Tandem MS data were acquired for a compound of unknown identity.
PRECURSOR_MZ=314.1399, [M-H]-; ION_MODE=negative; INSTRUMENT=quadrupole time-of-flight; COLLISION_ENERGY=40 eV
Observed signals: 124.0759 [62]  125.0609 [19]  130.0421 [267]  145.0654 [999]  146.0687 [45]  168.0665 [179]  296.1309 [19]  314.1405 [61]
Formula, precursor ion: C18H20NO4-
Assign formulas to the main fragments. 168.0665 C8H10NO3-, 145.0654 C10H9O-, 130.0421 C9H6O-
Fragment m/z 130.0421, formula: C9H6O-
What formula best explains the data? C18H21NO4
Which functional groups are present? carboxylic acid; amide; benzene ring; furan
Any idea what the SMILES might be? C1CC(C(=O)O)CCC1NC(=O)c1coc2ccc(CC)cc12
Name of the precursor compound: 4-(5-ethyl-1-benzofuran-3-amido)cyclohexane-1-carboxylic acid
